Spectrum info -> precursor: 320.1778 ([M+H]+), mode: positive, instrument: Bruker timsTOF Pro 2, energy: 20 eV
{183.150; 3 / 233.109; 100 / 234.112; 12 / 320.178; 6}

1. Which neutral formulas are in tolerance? C10H22FN9S (+0.7 ppm), C17H22FN3O2 (+2.9 ppm), C12H25N5O3S (+8.5 ppm); 24 CHNOPSFCl formulas within 10 ppm
2. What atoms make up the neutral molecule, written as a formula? C17H22FN3O2
3. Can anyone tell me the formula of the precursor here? C17H23FN3O2+
4. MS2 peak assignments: 233.109 C13H14FN2O+; 183.150 C10H19N2O+
5. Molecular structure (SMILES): c1cc(F)cc2oc(CN3CCCCC3CC(=O)NCC)nc12
6. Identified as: N-ethyl-2-{1-[(6-fluoro-1,3-benzoxazol-2-yl)methyl]piperidin-2-yl}acetamide
